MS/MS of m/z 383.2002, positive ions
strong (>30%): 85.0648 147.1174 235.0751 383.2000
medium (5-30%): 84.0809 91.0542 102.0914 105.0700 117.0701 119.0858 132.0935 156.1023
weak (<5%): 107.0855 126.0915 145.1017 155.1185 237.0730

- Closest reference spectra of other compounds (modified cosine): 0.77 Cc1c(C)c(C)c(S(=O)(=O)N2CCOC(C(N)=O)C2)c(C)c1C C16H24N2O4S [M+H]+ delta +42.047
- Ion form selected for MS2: [M+H]+
- Proposed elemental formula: C19H30N2O4S
- Propose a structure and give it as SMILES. N(C(=O)CCNS(=O)(=O)c1c(C)c(C)c(C)c(C)c1C)C1CCOC1C
- Which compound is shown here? N-(2-methyloxolan-3-yl)-3-(2,3,4,5,6-pentamethylbenzenesulfonamido)propanamide
- MS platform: Bruker timsTOF Pro 2
- Which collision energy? stepped 20/40/60 eV
- Collision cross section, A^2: 192.7
